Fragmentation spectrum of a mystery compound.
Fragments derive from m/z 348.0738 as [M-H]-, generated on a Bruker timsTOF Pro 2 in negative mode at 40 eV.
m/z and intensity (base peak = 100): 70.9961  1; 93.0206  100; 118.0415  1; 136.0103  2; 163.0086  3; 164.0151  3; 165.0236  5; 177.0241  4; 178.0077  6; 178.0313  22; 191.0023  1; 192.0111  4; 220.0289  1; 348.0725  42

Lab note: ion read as [M-H]-, so M = 348.0738 + 1.0073 = 349.0811 Da.
For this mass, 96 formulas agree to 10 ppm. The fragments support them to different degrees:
C15H13F2N5OS +0.5 ppm, 100%
C14H15ClF3N3O2 +1.7 ppm, 100%
C13H15F3N3O3P +2.2 ppm, 100%
C12H11F4N5O3 +3.7 ppm, 100%
Fragment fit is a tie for C15H13F2N5OS and C12H11F4N5O3. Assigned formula C15H13F2N5OS (+0.5 ppm, RDBE 11).
Assigned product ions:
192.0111 C7H4N4OS-, loss of C8H8F2N
178.0077 C7H4N3OS-, loss of C8H8F2N2
177.0241 C7H5N4S-, loss of C8H7F2NO
165.0236 C6H5N4S-, loss of C9H7F2NO
163.0086 C6H3N4S-, loss of C9H9F2NO
Which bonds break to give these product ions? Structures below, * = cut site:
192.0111 *C(=O)c1sc(-c2nnc[nH]2)nc1C
165.0236 *c1sc(-c2nnc[nH]2)nc1C
163.0086 *c1sc(-c2nnc[nH]2)nc1C
This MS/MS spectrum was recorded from Cc1nc(-c2nnc[nH]2)sc1C(=O)N(C)Cc1ccc(F)c(F)c1, which has the formula C15H13F2N5OS.
